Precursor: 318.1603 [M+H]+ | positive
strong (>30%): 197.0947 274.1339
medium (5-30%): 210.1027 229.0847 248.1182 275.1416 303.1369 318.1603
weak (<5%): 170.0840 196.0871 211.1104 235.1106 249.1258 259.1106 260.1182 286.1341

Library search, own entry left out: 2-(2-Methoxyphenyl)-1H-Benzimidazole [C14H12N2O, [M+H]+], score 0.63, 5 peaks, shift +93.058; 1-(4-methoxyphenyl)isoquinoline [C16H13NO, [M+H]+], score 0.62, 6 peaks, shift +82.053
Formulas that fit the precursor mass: C20H19N3O (+0.7 ppm), C9H24FN5O4S (-0.9 ppm), C10H25F2N5S2 (+3.4 ppm); 15 CHNOPSFCl formulas within 5 ppm
Empirical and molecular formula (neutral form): C20H19N3O
What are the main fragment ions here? 303.1369 C19H17N3O+, 274.1339 C18H16N3+, 197.0947 C12H11N3+
Ring/double-bond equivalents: 13
Any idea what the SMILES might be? COc1ccc(N2C(C)=Nc3ccc(C)c4nc(C)cc2c34)cc1
MS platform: Orbitrap ID-X
Collision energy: 60% (normalized)
